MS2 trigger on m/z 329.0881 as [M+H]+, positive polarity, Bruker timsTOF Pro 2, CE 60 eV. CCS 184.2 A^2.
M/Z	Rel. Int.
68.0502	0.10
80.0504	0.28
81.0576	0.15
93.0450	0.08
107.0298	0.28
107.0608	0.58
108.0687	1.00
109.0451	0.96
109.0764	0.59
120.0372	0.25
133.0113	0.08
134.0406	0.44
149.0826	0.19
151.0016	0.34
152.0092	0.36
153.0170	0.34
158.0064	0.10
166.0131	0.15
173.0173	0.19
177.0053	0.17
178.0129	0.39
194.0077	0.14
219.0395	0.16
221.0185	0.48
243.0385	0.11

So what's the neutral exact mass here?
328.0794
So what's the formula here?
C16H13FN4OS
Precursor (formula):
C16H14FN4OS+
Label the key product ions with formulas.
109.0764 C6H9N2+, 109.0451 C7H6F+, 108.0687 C6H8N2+
Characteristic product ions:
109.0451 = fluorobenzyl
Top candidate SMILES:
Cc1cc(C(=O)Nc2nc(-c3cccc(F)c3)cs2)nc(C)n1
Record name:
N-[4-(3-fluorophenyl)-1,3-thiazol-2-yl]-2,6-dimethylpyrimidine-4-carboxamide
